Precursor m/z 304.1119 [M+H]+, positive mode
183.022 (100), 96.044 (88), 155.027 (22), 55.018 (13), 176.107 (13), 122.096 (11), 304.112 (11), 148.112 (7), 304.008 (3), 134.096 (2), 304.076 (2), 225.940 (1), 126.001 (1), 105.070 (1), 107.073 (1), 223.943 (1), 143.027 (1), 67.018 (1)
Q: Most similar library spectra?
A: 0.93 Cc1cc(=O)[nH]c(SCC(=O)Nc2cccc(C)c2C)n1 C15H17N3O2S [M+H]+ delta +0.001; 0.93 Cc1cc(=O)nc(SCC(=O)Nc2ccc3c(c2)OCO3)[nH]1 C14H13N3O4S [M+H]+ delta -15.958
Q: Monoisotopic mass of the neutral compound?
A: 303.1041
Q: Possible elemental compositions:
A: C8H17N9S2 (-0.7 ppm), C15H17N3O2S (+1.6 ppm), C12H21ClF3NS (+3.6 ppm); 21 CHNOPSFCl formulas within 5 ppm
Q: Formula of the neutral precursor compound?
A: C15H17N3O2S
Q: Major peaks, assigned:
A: 183.022 C7H7N2O2S+, 155.027 C6H7N2OS+, 122.096 C8H12N+
Q: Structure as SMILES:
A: Cc1ccc(C)c(NC(=O)CSc2nc(=O)cc(C)[nH]2)c1
Q: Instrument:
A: Orbitrap ID-X
Q: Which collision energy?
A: merged NCE 15/20/60
